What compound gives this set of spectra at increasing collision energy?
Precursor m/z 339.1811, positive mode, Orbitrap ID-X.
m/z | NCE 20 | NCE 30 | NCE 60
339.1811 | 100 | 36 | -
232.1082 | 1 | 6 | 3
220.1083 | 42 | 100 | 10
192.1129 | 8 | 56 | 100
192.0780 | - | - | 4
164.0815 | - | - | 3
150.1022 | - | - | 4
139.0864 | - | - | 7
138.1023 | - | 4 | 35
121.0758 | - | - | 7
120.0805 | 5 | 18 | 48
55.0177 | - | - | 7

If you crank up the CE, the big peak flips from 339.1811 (C19H23N4O2+) to 192.1129 (C10H14N3O+).
Note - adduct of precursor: [M+H]+
Major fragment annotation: 220.1083 C11H14N3O2+, 192.1129 C10H14N3O+, 138.1023 C7H12N3+, 120.0805 C8H10N+
Best-fit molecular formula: C19H22N4O2
Q: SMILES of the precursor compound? C1C(=O)N(c2ccc(C)cc2)CC1C(=O)Nc1c2c(nn1C)CCC2
